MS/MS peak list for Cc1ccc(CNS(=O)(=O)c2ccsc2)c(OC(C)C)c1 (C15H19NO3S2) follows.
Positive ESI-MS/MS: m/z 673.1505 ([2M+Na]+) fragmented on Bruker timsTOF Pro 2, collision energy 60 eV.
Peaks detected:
strong (>30%): 121.065 163.112 348.070
medium (5-30%): 306.023
weak (<5%): 91.056 105.071 197.967
